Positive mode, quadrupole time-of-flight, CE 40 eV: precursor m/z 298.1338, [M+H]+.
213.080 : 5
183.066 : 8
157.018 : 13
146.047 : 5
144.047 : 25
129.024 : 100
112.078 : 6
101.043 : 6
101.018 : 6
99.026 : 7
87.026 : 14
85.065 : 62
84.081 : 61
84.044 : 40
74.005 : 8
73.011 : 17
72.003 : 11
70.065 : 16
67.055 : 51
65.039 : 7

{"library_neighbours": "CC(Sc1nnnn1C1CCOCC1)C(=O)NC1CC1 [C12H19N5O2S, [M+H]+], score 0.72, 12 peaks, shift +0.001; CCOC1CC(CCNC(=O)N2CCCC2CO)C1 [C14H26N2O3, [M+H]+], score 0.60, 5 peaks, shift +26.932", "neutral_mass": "297.1259", "formula": "C12H19N5O2S", "precursor_ion": "C12H20N5O2S+", "smiles": "C=CCNC(=O)C(C)Sc1nnnn1C1CCOCC1"}
